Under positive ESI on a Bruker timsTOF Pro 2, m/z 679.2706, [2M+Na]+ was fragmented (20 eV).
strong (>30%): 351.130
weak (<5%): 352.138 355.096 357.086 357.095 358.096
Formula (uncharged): C16H19F3N2O2
